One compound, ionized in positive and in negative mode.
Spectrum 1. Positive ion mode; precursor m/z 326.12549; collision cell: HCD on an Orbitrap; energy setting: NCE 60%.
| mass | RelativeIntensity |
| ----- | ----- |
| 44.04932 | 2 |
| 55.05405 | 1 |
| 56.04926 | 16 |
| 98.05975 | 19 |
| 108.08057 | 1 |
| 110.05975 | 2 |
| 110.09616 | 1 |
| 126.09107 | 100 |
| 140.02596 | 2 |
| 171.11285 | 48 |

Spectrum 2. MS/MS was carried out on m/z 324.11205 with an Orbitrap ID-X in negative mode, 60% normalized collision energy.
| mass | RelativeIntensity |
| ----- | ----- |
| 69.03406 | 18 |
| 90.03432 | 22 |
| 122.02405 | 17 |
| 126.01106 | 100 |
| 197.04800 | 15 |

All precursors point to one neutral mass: 325.1182 from 326.12549 as [M+H]+, 325.1193 from 324.11205 as [M-H]-.
Which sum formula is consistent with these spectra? C15H20ClN3O3. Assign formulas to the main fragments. from the [M+H]+ precursor, 171.11285 C8H15N2O2+, 126.09107 C7H12NO+, 98.05975 C5H8NO+, 56.04926 C3H6N+. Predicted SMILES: CC(C(=O)Nc1ccccc1Cl)N1CCC(O)(C(N)=O)CC1.
